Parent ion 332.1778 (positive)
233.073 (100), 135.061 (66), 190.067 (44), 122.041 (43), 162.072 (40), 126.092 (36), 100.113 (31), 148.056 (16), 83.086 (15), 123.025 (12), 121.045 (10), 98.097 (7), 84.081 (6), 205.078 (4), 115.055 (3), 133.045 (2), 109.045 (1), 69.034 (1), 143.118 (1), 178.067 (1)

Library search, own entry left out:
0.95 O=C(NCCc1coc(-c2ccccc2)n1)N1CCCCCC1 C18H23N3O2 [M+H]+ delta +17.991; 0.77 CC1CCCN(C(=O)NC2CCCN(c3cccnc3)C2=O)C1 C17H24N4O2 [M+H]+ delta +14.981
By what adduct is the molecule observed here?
[M+H]+
neutral_monoisotopic_mass:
331.1696
Formula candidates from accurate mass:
C16H27FNO3P (-2.2 ppm), C18H22FN3O2 (+2.8 ppm), C13H23ClFN7 (+5.4 ppm), C23H22FN (-9.4 ppm); 37 CHNOPSFCl formulas within 10 ppm
What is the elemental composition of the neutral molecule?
C18H22FN3O2
Any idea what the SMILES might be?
CC1CCCN(C(=O)NCCc2coc(-c3ccc(F)cc3)n2)C1
Which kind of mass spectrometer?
Bruker timsTOF Pro 2
CE:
40 eV
CCS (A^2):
178.6
